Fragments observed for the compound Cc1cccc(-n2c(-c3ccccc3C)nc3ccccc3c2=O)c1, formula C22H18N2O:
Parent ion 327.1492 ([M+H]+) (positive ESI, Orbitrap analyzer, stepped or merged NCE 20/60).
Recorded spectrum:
S [>30%]: m/z 327.149 [C22H19N2O+] 208.112
M [5-30%]: m/z 91.054 [C7H7+]
W [<5%]: m/z 219.092 [C15H11N2+] 109.065 119.049 119.060 [C7H7N2+]
